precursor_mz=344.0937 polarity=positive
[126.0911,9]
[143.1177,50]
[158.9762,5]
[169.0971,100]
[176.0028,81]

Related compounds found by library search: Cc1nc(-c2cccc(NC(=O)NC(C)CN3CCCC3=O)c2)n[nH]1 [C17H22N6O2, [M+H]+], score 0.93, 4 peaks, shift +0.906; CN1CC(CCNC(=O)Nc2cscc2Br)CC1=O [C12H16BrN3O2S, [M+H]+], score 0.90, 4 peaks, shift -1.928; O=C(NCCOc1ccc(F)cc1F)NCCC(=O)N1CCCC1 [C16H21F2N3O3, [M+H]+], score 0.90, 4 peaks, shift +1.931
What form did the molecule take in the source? [M+H]+
Which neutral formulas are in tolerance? C19H10FN5O (-1.5 ppm), C22H9N5 (+1.8 ppm), C15H19Cl2N3O2 (+2.9 ppm), C18H17NO4S (-4.1 ppm), C16H11F2N5O2 (-4.8 ppm); 43 CHNOPSFCl formulas within 5 ppm
Which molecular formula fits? C15H19Cl2N3O2
Structure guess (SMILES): CC(CN1CCCC1=O)NC(=O)NCc1cccc(Cl)c1Cl
Instrument: Orbitrap ID-X
Which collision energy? NCE 15
